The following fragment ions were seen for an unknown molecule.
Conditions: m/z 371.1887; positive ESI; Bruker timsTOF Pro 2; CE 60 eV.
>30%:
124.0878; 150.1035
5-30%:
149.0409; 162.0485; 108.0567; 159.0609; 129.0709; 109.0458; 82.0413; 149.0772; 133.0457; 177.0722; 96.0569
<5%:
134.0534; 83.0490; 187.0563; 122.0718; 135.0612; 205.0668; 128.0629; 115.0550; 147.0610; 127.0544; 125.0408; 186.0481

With [M+H]+ as the ion type, we get M = 371.1887 - 1.0073 = 370.1814.
Accurate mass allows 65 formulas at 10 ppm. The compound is C20H23FN4O2 (+2.5 ppm, 11 rings plus double bonds).
Given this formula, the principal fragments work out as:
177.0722 C11H10FO+, loss of C9H14N4O
159.0609 C11H8F+, loss of C9H16N4O2
149.0772 C10H10F+, loss of C10H14N4O2
149.0409 C9H6FO+, loss of C11H18N4O
134.0534 C9H7F+, loss of C11H17N4O2
133.0457 C9H6F+, loss of C11H18N4O2
109.0458 C7H6F+, loss of C13H18N4O2; fluorobenzyl
83.0490 C5H7O+, loss of C15H17FN4O
Fragment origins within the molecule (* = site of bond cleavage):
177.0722 *C1CC12CCOc1ccc(F)cc12
149.0409 *C1(*)CCOc2ccc(F)cc21
Pretty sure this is CC(NC(=O)C1CC12CCOc1ccc(F)cc12)c1nnc2n1CCCC2 - formula checks out as C20H23FN4O2.
